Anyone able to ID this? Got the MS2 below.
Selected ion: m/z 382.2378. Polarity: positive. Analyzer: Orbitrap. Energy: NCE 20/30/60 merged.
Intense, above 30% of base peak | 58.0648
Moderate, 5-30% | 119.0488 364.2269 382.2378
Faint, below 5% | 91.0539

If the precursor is [M+H]+, then M = 382.2378 - 1.0073 = 381.2305 Da.
17 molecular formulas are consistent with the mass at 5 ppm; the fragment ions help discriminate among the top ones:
C24H31NO3 +0.3 ppm, 100%
C17H31N7OS -1.5 ppm, 100%
C19H32ClN5O +2.6 ppm, 100%
C21H32FNO4 -2.7 ppm, 100%
C18H32N5O2P +3.0 ppm, 100%
Rather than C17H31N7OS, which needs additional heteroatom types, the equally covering C24H31NO3 is selected (+0.3 ppm, RDBE 10).
Which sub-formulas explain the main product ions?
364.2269 C24H30NO2+, loss of water (H2O)
119.0488 C8H7O+, loss of C16H25NO2
58.0648 C3H8N+, loss of C21H24O3; dimethyliminium
These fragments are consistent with Ansofaxine, C24H31NO3 (C1CCCCC1(O)C(CN(C)C)c1ccc(OC(=O)c2ccc(C)cc2)cc1).
Stereochemistry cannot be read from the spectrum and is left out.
